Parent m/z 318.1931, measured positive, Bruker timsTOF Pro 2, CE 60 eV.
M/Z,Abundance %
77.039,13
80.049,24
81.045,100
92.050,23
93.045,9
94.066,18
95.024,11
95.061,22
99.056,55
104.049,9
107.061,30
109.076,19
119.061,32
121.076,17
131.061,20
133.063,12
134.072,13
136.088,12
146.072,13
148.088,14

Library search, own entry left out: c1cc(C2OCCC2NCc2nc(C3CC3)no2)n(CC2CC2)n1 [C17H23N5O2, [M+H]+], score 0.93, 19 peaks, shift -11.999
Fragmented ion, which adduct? [M+H]+
What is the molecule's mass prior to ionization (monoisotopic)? 317.1852
Suggest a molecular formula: C16H23N5O2
For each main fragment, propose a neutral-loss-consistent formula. 131.061 C8H7N2+, 119.061 C7H7N2+, 107.061 C6H7N2+, 99.056 C4H7N2O+, 95.061 C5H7N2+, 92.050 C6H6N+, 81.045 C4H5N2+, 80.049 C5H6N+
What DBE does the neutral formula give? 8
Please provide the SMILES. CCc1nnc(CNC2CCOC2c2ccnn2CC2CC2)o1
